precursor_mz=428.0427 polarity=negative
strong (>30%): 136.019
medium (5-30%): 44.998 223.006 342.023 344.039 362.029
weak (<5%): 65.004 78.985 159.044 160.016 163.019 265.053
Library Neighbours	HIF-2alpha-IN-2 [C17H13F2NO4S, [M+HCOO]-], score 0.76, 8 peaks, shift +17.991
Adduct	[M+HCOO]-
Candidate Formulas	C14H7FN9O2P (+0.2 ppm), C17H12F3NO4S (+1.5 ppm), C18H8F3N5S (-2.0 ppm), C22H10ClN3O2 (-4.3 ppm), C10H17Cl2F2N3O6 (-4.6 ppm); 85 CHNOPSFCl formulas within 5 ppm
Formula	C17H12F3NO4S
Groups	sulfone; alcohol; nitrile; benzene ring; aryl fluoride
Smiles	CS(=O)(=O)c1ccc(Oc2cc(F)cc(C#N)c2)c2c1C(O)C(F)C2F
Name	Belzutifan
Instrument	Orbitrap ID-X
Collision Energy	merged NCE 15/20/60
